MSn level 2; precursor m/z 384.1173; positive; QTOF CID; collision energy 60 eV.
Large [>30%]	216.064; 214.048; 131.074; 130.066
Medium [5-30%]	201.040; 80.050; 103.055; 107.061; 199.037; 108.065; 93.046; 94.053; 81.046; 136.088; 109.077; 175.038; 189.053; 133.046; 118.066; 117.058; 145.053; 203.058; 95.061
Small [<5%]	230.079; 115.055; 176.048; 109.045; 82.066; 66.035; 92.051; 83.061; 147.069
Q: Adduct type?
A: [M+H]+
Q: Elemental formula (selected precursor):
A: C17H17F3N3O4+
Q: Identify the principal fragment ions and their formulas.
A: 216.064 C10H9F3NO+, 214.048 C10H7F3NO+, 201.040 C9H6F3NO+
Q: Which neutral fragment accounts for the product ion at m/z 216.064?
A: C7H8N2O3
Q: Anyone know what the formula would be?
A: C17H16F3N3O4
Q: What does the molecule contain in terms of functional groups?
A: carboxylic acid; tertiary amine; benzene ring; morpholine; trifluoromethyl
Q: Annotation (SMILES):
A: O=C(O)c1cnc(CN2CCOC(c3cccc(OC(F)(F)F)c3)C2)cn1
